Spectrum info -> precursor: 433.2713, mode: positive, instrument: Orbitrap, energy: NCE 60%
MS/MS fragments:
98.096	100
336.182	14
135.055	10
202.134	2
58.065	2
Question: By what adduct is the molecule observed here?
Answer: [M+H]+
Question: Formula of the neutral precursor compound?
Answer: C25H32N6O
Question: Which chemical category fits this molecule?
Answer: Diazinanes / Piperazines
Question: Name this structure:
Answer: MELK-8a
Question: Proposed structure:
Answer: CN1CCN(c2ccc(-n3cc(-c4ccncc4OCC4CCNCC4)cn3)cc2)CC1
